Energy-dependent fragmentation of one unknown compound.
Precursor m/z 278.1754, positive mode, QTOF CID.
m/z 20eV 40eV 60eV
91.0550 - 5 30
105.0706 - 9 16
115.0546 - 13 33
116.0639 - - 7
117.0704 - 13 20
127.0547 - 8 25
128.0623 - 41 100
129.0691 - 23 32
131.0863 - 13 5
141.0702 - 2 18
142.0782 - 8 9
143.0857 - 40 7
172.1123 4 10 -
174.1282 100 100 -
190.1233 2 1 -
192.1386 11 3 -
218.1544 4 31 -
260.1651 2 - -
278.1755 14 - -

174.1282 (C12H16N+) is most intense at low collision energy but is overtaken by 128.0623 (C10H8+) at high collision energy.
- Which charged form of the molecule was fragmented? [M+H]+
- Major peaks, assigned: 218.1544 C14H20NO+; 192.1386 C12H18NO+; 174.1282 C12H16N+; 172.1123 C12H14N+; 143.0857 C11H11+; 141.0702 C11H9+; 131.0863 C10H11+; 128.0623 C10H8+
- Which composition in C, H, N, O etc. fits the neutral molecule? C16H23NO3
- SMILES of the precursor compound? COC(C)C(=O)N1CCC(c2ccccc2CO)CC1
